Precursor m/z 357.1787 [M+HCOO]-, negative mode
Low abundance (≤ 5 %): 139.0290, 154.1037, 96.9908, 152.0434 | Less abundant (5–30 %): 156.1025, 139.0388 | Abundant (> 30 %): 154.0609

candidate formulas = C14H24N4O4 (+2.4 ppm), C16H31Cl2F (+5.8 ppm), C16H28ClF3 (-8.5 ppm), C13H27F2N2O2P (+8.6 ppm); 21 CHNOPSFCl formulas within 10 ppm
formula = C14H24N4O4
smiles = COC(=O)c1cc(NC(=O)NC(CO)CC(C)(C)C)n(C)n1
name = methyl 5-{[(1-hydroxy-4,4-dimethylpentan-2-yl)carbamoyl]amino}-1-methyl-1H-pyrazole-3-carboxylate
instrument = Bruker timsTOF Pro 2
collision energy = 40 eV
ccs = 271.1
